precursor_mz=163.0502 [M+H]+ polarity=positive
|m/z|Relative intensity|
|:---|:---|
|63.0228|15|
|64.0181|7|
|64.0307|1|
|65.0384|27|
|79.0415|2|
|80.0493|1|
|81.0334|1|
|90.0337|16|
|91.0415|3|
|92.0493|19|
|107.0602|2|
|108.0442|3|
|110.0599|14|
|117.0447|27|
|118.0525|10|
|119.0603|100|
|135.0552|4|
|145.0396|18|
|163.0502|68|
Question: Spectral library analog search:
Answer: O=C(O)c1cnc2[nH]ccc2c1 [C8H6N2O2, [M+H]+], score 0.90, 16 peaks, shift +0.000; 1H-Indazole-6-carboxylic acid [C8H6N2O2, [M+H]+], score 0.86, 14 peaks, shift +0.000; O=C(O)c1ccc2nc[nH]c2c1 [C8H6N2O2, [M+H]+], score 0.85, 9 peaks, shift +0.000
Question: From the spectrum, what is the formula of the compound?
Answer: C8H6N2O2
Question: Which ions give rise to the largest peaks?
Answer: 145.0396 C8H5N2O+; 135.0552 C7H7N2O+; 119.0603 C7H7N2+; 118.0525 C7H6N2+; 117.0447 C7H5N2+
Question: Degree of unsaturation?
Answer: 7
Question: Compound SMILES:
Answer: O=C(O)c1c[nH]c2ncccc12
Question: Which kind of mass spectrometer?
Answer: Orbitrap ID-X, MSn scans merged into one pseudo-MS2
Question: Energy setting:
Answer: stepped or merged NCE 20/40/45/60
